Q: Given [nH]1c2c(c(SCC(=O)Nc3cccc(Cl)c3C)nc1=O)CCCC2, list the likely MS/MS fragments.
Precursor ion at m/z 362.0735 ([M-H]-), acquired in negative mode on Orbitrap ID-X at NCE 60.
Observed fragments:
strong (>30%): 214.0088 181.0431 140.0264 72.9747 [C2HOS-] 41.9980 [CNO-]
medium (5-30%): 288.0898 171.0031 156.9875 155.9797 46.9955 [CH3S-]
weak (<5%): 195.0585 170.9665 161.0710 147.0556 60.9747
